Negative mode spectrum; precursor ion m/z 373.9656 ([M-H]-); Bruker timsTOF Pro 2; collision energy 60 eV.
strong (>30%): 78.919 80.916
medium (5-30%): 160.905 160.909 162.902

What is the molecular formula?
C12H14BrN3O2S2
Write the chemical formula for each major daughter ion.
160.905 C4H2BrS-; 78.919 Br-
Any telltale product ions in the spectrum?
78.919 = bromide
What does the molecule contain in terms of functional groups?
sulfonamide; thiophene; imidazole; aryl bromide
Putative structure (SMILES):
O=S(=O)(NCC1CCc2nccn2C1)c1sccc1Br
